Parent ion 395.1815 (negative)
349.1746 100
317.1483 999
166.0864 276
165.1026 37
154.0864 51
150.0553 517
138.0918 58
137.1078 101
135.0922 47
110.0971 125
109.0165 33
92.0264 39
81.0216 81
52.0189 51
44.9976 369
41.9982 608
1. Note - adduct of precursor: [M+HCOO]-
2. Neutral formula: C18H26N2O5
3. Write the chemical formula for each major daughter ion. 166.0864 C9H12NO2-, 150.0553 C8H8NO2-, 110.0971 C7H12N-, 44.9976 CHO2-, 41.9982 CNO-
4. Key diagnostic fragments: 41.9982 = cyanate
5. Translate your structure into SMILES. COC(=O)C(CC(C)C)NC(=O)CCNC(=O)c1cccc(OC)c1
6. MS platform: Orbitrap ID-X, MSn scans merged into one pseudo-MS2
7. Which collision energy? merged NCE 15/20/40/60
